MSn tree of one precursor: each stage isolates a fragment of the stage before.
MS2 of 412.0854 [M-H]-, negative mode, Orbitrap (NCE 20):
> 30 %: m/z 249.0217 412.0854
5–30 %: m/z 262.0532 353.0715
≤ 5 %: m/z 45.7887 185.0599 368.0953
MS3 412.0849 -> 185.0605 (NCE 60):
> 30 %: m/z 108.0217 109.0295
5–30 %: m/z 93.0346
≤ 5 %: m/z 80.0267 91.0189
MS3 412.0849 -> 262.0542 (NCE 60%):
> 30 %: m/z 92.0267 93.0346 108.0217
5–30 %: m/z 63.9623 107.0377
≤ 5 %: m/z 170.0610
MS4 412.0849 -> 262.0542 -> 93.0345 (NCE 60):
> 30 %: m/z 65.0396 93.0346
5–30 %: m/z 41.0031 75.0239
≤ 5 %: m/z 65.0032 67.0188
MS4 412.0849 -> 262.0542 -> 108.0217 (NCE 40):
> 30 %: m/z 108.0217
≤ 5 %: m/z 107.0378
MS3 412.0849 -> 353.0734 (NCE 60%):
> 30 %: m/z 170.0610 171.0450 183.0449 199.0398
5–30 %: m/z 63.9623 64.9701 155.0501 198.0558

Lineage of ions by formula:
C21H18NO6S- -(C9H9NO4S)-> C12H9O2-
C21H18NO6S- -(C8H6O3)-> C13H12NO3S- -(C7H7NO2S)-> C6H5O-
C21H18NO6S- -(C8H6O3)-> C13H12NO3S- -(C7H8NOS)-> C6H4O2-
C21H18NO6S- -(C2H3O2)-> C19H15NO4S-
Question: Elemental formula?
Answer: C21H19NO6S
Question: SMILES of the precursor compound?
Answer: COc1ccccc1Oc1ccc(S(=O)(=O)NCc2ccc(C(=O)O)cc2)cc1
